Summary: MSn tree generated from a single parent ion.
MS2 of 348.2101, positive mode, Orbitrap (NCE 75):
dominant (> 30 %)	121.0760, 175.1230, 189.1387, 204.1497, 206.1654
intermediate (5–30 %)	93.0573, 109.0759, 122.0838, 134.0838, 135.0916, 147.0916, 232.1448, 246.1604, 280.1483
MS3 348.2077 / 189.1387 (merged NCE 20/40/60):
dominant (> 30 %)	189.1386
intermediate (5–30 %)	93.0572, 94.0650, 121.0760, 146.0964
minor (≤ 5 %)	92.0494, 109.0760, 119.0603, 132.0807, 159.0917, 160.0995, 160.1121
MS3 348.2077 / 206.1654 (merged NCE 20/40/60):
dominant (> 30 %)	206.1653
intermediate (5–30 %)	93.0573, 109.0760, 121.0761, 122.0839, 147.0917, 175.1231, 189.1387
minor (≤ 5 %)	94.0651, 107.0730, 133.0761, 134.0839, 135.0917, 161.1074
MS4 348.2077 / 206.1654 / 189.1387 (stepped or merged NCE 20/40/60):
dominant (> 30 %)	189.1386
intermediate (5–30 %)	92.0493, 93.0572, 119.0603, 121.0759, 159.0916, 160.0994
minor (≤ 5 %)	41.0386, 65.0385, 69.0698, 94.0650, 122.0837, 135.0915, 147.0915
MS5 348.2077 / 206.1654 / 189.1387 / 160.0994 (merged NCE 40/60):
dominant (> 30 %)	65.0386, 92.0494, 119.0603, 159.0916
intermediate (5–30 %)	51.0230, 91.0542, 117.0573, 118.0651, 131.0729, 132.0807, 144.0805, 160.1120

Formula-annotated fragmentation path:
C19H30N3OS+, minus C7H13NOS gives C12H17N2+
C19H30N3OS+, minus C7H10OS gives C12H20N3+, minus H3N gives C12H17N2+, minus C2H5 gives C10H12N2+
{"adduct": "[M+H]+", "formula": "C19H29N3OS", "smiles": "Cc1cc(N2CCC(CNC(=O)CSC3CCCC3)CC2)ccn1"}
